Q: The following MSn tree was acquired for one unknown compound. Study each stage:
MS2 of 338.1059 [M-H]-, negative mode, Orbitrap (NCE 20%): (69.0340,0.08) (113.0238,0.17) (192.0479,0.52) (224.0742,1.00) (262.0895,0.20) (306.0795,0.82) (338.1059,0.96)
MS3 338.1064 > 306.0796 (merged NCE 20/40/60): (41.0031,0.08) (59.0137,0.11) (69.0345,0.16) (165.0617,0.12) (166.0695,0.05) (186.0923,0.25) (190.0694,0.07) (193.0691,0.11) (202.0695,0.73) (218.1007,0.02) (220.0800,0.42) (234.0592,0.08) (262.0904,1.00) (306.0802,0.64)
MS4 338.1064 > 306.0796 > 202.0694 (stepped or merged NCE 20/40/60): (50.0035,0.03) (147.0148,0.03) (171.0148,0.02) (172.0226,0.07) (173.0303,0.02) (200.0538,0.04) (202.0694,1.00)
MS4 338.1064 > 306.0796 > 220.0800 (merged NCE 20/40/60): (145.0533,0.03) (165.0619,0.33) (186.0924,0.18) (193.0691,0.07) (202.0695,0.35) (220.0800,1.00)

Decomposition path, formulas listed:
C16H20NO5S- -(CH4O)-> C15H16NO4S- -(C3H4O4)-> C12H12NS-
C16H20NO5S- -(CH4O)-> C15H16NO4S- -(C3H2O3)-> C12H14NOS-
FORMULA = C16H21NO5S
NAME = 5-{[3-(methoxycarbonyl)-5,6,7,8-tetrahydro-4H-cyclohepta[b]thien-2-yl]amino}-5-oxopentanoic acid
SMILES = COC(=O)c1c(NC(=O)CCCC(=O)O)sc2c1CCCCC2
